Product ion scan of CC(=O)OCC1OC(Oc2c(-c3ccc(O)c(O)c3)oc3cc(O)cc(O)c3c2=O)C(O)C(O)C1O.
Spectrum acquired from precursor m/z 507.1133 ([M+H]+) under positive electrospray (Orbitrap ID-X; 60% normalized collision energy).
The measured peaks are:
|m/z (Th)|RA|label|
|:---|:---|:---|
|53.0384|11|C4H5+|
|69.0332|23|C4H5O+|
|81.0332|33|C5H5O+|
|85.0280|13|C4H5O2+|
|97.0281|13|C5H5O2+|
|153.0181|10|C7H5O4+|
|165.0182|10|C8H5O4+|
|229.0498|14||
|257.0446|12|C14H9O5+|
|299.0555|16|C16H11O6+|
|303.0505|100|C15H11O7+|
